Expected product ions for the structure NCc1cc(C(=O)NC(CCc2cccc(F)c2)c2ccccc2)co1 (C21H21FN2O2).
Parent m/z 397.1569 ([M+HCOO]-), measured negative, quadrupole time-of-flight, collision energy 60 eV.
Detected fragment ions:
- [96.044,100] "C5H6NO-"
- [102.036,6]
- [109.046,27] "C7H6F-"
- [115.056,15]
- [129.071,5]
- [136.075,7]
- [159.080,2]
